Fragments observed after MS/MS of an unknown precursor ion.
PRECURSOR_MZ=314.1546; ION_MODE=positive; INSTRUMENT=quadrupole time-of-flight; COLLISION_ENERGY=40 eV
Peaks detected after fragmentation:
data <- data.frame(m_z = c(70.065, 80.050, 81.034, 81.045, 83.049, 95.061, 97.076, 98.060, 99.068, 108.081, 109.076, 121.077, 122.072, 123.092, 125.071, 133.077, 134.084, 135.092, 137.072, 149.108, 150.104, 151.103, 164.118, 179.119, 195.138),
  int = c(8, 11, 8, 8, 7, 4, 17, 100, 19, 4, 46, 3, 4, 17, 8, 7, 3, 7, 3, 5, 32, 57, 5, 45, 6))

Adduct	[M+H]+
Neutral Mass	313.1460
Precursor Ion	C14H24N3O3S+
Fragments	179.119 C10H15N2O+; 150.104 C8H12N3+; 109.076 C6H9N2+; 99.068 C5H9NO+; 98.060 C5H8NO+
Formula	C14H23N3O3S
Rdbe	5
Groups	sulfonamide; pyrazole
Name	rac-N-[(2R,3S)-2-(1-ethyl-1H-pyrazol-4-yl)oxan-3-yl]but-3-ene-1-sulfonamide
Smiles	C=CCCS(=O)(=O)NC1CCCOC1c1cnn(CC)c1
